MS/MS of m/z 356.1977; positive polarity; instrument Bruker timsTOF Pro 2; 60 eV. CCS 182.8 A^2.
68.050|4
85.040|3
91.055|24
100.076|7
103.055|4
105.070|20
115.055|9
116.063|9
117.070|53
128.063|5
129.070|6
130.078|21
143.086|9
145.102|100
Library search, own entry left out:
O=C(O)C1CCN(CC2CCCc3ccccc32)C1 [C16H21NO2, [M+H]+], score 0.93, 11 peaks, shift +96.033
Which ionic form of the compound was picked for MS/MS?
[M+H]+
What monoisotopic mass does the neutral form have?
355.1896
Formula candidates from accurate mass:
C14H31Cl2N5O (-0.4 ppm), C20H25N3O3 (+2.3 ppm), C15H31FNO5P (-5.5 ppm), C15H23F2N7O (-7.9 ppm), C14H30ClN3O5 (+8.5 ppm); 43 CHNOPSFCl formulas within 10 ppm
Elemental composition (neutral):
C20H25N3O3
Assigned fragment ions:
145.102 C11H13+; 143.086 C11H11+; 130.078 C10H10+; 117.070 C9H9+; 116.063 C9H8+; 115.055 C9H7+; 105.070 C8H9+; 91.055 C7H7+
SMILES:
n1nc(C)oc1C1CC(OC)CN1C(=O)C1(C)CCCc2ccccc21
